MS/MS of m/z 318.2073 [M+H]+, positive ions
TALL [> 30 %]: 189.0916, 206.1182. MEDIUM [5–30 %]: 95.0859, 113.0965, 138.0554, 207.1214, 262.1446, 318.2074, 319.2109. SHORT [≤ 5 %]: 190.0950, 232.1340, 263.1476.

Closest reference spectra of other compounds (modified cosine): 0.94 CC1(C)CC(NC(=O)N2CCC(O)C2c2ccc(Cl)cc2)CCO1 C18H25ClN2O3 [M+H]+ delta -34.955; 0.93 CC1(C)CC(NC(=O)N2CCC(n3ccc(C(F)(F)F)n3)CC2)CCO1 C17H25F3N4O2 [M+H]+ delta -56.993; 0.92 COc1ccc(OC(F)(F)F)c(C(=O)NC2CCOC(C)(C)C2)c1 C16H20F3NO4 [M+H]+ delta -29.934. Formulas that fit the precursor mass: C19H27NO3 (+2.9 ppm), C17H29F2NS (+3.6 ppm), C14H25F2N5O (-8.5 ppm); 12 CHNOPSFCl formulas within 10 ppm. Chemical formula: C19H27NO3. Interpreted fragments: 262.1446 C15H20NO3+; 206.1182 C12H16NO2+; 189.0916 C12H13O2+; 113.0965 C7H13O+; 95.0859 C7H11+. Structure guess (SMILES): CC1(C)CC(NC(=O)c2cccc(OC3CCCC3)c2)CCO1. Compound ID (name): 3-(cyclopentyloxy)-N-(2,2-dimethyloxan-4-yl)benzamide. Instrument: Bruker timsTOF Pro 2. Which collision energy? 20 eV. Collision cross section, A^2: 185.6.
